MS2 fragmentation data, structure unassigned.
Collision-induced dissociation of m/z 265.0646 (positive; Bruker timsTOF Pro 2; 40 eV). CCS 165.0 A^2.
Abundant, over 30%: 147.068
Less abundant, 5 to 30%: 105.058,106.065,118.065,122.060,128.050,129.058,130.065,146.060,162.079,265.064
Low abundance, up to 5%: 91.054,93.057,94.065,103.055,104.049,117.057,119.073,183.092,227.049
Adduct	[M+H]+
Neutral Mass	264.0569
Precursor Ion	C12H13N2O3S+
Diagnostic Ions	91.054 = benzyl/tropylium
Formula	C12H12N2O3S
Groups	lactam; sulfonamide; benzene ring; alkyne
Smiles	C#CCNS(=O)(=O)c1ccc2c(c1)CCC(=O)N2
